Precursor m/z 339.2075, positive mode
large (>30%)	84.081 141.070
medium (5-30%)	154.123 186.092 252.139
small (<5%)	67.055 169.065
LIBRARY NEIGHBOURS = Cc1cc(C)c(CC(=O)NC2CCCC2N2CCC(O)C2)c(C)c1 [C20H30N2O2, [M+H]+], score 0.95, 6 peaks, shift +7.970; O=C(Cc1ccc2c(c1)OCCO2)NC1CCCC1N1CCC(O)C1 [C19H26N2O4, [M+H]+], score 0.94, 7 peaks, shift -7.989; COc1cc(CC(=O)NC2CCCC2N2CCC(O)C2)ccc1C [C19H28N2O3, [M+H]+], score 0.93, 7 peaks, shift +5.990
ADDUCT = [M+H]+
CANDIDATE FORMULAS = C21H26N2O2 (+2.4 ppm), C19H31O3P (-2.5 ppm), C11H27FN8OS (-3.1 ppm), C16H27ClN6 (+4.9 ppm), C18H27F5 (-9.1 ppm); 30 CHNOPSFCl formulas within 10 ppm
FORMULA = C21H26N2O2
FRAGMENTS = 252.139 C17H18NO+; 186.092 C12H12NO+; 154.123 C9H16NO+; 141.070 C11H9+; 84.081 C5H10N+; 67.055 C5H7+
SMILES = c1(CC(=O)NC2CCCC2N2CCC(O)C2)cccc2ccccc12
INSTRUMENT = Bruker timsTOF Pro 2
COLLISION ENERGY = 40 eV
CCS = 183.5
